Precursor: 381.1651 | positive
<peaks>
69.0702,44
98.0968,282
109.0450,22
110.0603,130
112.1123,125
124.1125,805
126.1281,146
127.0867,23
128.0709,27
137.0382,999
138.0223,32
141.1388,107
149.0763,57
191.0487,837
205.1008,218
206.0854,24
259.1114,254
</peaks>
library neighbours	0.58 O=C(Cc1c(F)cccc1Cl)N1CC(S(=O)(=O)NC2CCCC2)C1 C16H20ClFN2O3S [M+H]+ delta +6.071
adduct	[M+H]+
neutral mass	380.1570
formula	C19H25FN2O3S
precursor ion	C19H26FN2O3S+
smiles	O=C(C1CCC1c1ccc(F)cc1)N1CC(S(=O)(=O)NC2CCCC2)C1
instrument	Bruker timsTOF Pro 2
collision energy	40 eV
ccs	190.8
